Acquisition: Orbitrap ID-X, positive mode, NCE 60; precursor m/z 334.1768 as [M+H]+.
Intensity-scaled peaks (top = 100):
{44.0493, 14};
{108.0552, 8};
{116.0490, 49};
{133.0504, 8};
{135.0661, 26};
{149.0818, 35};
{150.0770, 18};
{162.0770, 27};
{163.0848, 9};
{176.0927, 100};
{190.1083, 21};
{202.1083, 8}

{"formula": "C18H19N7", "smiles": "Cn1cnc2ncnc(N3CCN(Cc4ccc(C#N)cc4)CC3)c21"}
